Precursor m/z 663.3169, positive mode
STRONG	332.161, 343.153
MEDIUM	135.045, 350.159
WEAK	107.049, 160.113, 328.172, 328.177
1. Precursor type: [2M+Na]+
2. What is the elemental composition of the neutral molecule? C19H20N4O
3. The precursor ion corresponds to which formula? C38H40N8NaO2+
4. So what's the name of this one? 1-[3-(1H-pyrazol-1-yl)piperidin-1-yl]-2-(quinolin-8-yl)ethan-1-one
5. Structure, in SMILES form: O=C(Cc1cccc2cccnc12)N1CCCC(n2cccn2)C1
6. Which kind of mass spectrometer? Bruker timsTOF Pro 2
7. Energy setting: stepped 20/40/60 eV
8. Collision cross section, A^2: 240.2
